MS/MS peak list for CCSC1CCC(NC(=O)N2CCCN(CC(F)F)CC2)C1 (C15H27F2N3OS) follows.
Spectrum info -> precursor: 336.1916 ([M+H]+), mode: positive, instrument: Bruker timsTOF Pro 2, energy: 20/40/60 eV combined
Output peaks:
# MZ  relative abundance  Annotation
94.047  0.03  C3H6F2N+
108.062  0.05  C4H8F2N+
122.078  0.12  C5H10F2N+
137.089  0.06  C5H11F2N2+
163.068  0.17  C6H9F2N2O+
165.120  1.00  C7H15F2N2+
191.100  0.05  C8H13F2N2O+
336.192  0.02  C15H28F2N3OS+
CCS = 175.5
